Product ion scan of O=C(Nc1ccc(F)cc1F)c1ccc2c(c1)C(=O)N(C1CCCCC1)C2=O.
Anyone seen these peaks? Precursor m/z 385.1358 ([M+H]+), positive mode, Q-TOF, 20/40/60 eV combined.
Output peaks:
|mass/charge|norm. int.|ion|
|---:|---:|---:|
|75.023|4|C6H3+|
|103.018|37|C7H3O+|
|128.031|7|C6H4F2N+|
|130.028|3|C8H4NO+|
|146.024|20||
|148.040|3|C8H6NO2+|
|174.019|89|C9H4NO3+|
|256.097|27|C15H14NO3+|
|260.052|4|C14H8F2NO2+|
|285.046|5|C15H7F2N2O2+|
|303.058|17|C15H9F2N2O3+|
|385.136|100|C21H19F2N2O3+|
CCS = 199.5
